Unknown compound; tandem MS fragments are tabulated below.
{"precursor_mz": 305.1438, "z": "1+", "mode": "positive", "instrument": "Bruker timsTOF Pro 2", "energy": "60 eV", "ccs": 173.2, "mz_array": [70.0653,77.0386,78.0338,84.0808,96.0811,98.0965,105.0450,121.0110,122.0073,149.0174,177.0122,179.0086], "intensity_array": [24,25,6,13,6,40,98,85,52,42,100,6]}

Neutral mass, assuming [M+H]+: 305.1438 - 1.0073 = 304.1365 Da.
Entry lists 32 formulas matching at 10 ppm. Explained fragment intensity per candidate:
C12H21FN4O2S -1.3 ppm, 70%
C15H20N4OS +2.4 ppm, 88%
C13H25N2O2PS -3.0 ppm, 60%
C13H22FN2O3P +4.3 ppm, 71%
C8H17FN10S +7.5 ppm, 68%
Fragments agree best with C15H20N4OS, which has 8 rings plus double bonds and a +2.4 ppm error.
Main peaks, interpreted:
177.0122 C8H5N2OS+, loss of C7H16N2
149.0174 C7H5N2S+, loss of C8H16N2O
122.0073 C6H4NS+, loss of C9H17N3O
98.0965 C6H12N+, loss of C9H9N3OS
96.0811 C6H10N+, loss of C9H11N3OS
84.0808 C5H10N+, loss of C10H11N3OS
78.0338 C5H4N+, loss of C10H17N3OS
70.0653 C4H8N+, loss of C11H13N3OS; pyrrolinium (proline/pyrrolidine immonium)
Portions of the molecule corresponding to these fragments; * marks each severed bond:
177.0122 *C(=O)c1ccc(-c2cc[nH]n2)s1
149.0174 *c1ccc(-c2cc[nH]n2)s1
98.0965 *CC1CCCN1C
96.0811 *CC1CCCN1C
Candidate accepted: CN(CC1CCCN1C)C(=O)c1ccc(-c2cc[nH]n2)s1, C15H20N4OS.
